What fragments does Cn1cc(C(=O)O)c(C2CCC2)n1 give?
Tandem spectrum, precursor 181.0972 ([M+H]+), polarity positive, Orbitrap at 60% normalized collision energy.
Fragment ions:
MAJOR [30-100%]: 135.0549 [C7H7N2O+]. MODERATE [5-30%]: 109.0756 [C6H9N2+], 107.0600 [C6H7N2+], 95.0488, 83.0600 [C4H7N2+], 80.0491, 68.0491, 67.0413, 54.0336, 42.0337. MINOR [0-5%]: 153.0655 [C7H9N2O2+], 94.0283 [C5H4NO+], 82.0648, 82.0284, 56.0492, 55.0540 [C4H7+].
